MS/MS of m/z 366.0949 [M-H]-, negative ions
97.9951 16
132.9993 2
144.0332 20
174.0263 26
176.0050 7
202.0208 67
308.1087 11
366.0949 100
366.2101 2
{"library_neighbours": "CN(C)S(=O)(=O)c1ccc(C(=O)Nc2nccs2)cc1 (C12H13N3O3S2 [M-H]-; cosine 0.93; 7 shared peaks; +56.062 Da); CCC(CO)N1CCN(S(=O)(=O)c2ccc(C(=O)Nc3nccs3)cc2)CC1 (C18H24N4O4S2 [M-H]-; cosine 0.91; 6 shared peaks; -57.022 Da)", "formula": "C16H21N3O3S2", "smiles": "CCCN(CCC)S(=O)(=O)c1ccc(C(=O)Nc2nccs2)cc1", "instrument": "Bruker timsTOF Pro 2", "collision_energy": "stepped 20/40/60 eV", "ccs": "192.1"}
